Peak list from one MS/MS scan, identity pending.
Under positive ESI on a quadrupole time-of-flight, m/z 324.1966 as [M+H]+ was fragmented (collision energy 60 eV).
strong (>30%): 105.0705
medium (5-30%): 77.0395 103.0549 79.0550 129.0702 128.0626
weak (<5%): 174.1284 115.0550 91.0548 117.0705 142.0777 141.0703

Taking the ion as [M+H]+, the neutral mass is 324.1966 - 1.0073 = 323.1893 Da.
21 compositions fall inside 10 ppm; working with C21H25NO2 (+2.5 ppm; RDBE 10).
Breaking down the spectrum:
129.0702 C10H9+, loss of C11H17NO2
105.0705 C8H9+, loss of C13H17NO2
103.0549 C8H7+, loss of C13H19NO2
79.0550 C6H7+, loss of C15H19NO2
77.0395 C6H5+, loss of C15H21NO2; phenyl
Portions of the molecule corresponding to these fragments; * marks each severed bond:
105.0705 *C(C)c1ccccc1
103.0549 *C(C)c1ccccc1
79.0550 *c1ccccc1
77.0395 *c1ccccc1
It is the C21H25NO2 compound drawn as CC(C(=O)N1CCC(c2ccccc2CO)CC1)c1ccccc1.
